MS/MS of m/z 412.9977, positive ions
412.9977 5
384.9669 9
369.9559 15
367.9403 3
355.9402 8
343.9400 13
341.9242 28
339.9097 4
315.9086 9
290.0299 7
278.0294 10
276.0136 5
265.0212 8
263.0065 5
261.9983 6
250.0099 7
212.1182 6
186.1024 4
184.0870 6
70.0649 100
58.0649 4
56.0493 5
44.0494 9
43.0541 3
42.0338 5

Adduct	[M+H]+
Neutral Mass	411.9898
Formula	C15H18Br2N4
Fragments	369.9559 C13H14Br2N3+; 341.9242 C11H10Br2N3+; 70.0649 C4H8N+
Rdbe	8
Smiles	Cc1c(Br)c(Br)c2c3c1nc(N1CCNCC1)n3CCC2
Instrument	Orbitrap ID-X
Collision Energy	NCE 60
